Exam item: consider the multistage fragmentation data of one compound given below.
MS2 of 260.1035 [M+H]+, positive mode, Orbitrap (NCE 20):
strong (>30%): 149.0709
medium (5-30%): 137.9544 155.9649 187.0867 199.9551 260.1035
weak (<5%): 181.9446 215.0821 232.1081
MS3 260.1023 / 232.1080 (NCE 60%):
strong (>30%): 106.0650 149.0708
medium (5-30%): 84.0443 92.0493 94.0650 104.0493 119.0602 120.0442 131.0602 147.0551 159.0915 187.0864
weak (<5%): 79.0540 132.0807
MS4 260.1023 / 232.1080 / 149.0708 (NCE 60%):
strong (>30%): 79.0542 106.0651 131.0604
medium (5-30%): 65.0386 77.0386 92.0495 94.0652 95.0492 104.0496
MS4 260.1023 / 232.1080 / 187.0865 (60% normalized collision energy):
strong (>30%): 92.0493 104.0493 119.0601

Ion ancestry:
C13H14N3O3+, minus CO gives C12H14N3O2+, minus C4H5NO gives C8H9N2O+
C13H14N3O3+, minus CO gives C12H14N3O2+, minus CH3NO gives C11H11N2O+
Formula	C13H13N3O3
Name	Lenalidomide
Smiles	Nc1cccc2c1CN(C1CCC(=O)NC1=O)C2=O
